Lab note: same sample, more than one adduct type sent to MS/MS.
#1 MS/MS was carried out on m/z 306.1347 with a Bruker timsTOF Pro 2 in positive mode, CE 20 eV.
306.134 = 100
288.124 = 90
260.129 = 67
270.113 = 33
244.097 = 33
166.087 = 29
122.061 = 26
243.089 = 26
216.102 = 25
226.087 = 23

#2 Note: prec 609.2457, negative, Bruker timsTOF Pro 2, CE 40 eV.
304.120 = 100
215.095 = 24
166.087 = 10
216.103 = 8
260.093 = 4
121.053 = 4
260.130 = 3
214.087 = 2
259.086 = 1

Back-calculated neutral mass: 305.1274 from 306.1347 as [M+H]+, 305.1265 from 609.2457 as [2M-H]-.
Which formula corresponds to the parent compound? C16H19NO5
Product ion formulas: from the [2M-H]- precursor, 304.120 C16H18NO5-, 260.093 C14H14NO4-, 216.103 C13H14NO2-, 215.095 C13H13NO2-, 166.087 C9H12NO2-
Which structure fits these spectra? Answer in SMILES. Cc1cc(NC(=O)C23CC(C(=O)O)(C2)C3)ccc1OCCO
